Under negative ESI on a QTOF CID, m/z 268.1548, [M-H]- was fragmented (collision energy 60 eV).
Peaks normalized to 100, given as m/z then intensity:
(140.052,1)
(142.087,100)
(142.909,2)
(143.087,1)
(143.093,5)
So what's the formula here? C14H23NO4. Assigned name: 1-[2-(1-methoxycyclobutyl)acetyl]-3-methylpiperidine-3-carboxylic acid. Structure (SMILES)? COC1(CC(=O)N2CCCC(C)(C(=O)O)C2)CCC1.
